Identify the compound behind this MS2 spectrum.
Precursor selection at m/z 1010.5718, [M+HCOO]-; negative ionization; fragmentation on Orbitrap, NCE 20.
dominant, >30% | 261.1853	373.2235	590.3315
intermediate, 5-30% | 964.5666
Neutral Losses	CH2O2 (formic acid from the adduct) to 964.5666
Formula	C52H79N5O12
Groups	lactone, lactam, ketone, alcohol, methoxy, piperidine
Smiles	C1CC(n2cnnn2)C(OC)CC1CC(C)C1CC(=O)C(C)C=C(C)C(O)C(OC)C(=O)C(C)CC(C)C=CC=CC=C(C)C(OC)CC2CCC(C)C(O)(O2)C(=O)C(=O)N2CCCCC2C(=O)O1
Name	Zotarolimus
